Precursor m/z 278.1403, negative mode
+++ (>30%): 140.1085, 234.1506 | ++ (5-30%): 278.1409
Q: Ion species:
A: [M-H]-
Q: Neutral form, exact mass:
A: 279.1471
Q: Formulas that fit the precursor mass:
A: C15H21NO4 (+1.9 ppm), C12H22FNO5 (-2.2 ppm), C13H23F2NOS (+2.6 ppm), C15H22ClN3 (-9.5 ppm); 13 CHNOPSFCl formulas within 10 ppm
Q: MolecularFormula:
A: C15H21NO4
Q: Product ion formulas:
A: 234.1506 C14H20NO2-, 140.1085 C8H14NO-
Q: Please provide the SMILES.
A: Cc1cc(CNC(=O)C2CCCC2(C)C)oc1C(=O)O
Q: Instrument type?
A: Bruker timsTOF Pro 2
Q: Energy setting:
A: 20/40/60 eV combined
Q: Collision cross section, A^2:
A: 176.7
